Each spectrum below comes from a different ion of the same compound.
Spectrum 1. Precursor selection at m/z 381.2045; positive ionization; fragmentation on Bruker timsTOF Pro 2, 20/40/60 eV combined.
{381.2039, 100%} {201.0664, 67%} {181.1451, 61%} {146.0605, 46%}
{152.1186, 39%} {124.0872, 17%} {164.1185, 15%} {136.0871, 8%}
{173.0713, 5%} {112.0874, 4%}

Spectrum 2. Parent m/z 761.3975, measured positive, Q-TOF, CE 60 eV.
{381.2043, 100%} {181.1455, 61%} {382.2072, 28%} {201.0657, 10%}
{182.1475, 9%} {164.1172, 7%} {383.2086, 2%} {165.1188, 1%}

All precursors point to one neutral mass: 380.1972 from 381.2045 as [M+H]+; 380.1951 from 761.3975 as [2M+H]+.
formula: C20H24N6O2
fragments: from the [2M+H]+ precursor, 381.2043 C20H25N6O2+; 201.0657 C11H9N2O2+; 181.1455 C9H17N4+; 164.1172 C9H14N3+
smiles: CCn1cnnc1C1CCCN(C(=O)c2cc(-c3ccc(OC)cc3)n[nH]2)C1
